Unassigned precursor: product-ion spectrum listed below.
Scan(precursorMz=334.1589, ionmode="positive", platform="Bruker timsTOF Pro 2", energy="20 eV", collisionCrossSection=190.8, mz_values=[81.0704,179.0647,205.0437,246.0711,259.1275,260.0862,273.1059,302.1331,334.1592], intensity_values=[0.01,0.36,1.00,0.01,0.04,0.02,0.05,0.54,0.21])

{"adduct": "[M+H]+", "formula": "C17H23N3O2S", "smiles": "COC(C)(CNC(=O)c1cc(-c2csc(C)n2)cn1C)C1CC1", "name": "N-(2-cyclopropyl-2-methoxypropyl)-1-methyl-4-(2-methyl-1,3-thiazol-4-yl)-1H-pyrrole-2-carboxamide"}
